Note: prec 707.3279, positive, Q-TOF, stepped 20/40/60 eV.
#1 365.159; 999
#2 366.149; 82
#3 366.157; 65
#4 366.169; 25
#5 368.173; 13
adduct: [2M+Na]+
neutral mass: 342.1692
formula: C18H22N4O3
fragments: 365.159 C18H22N4NaO3+
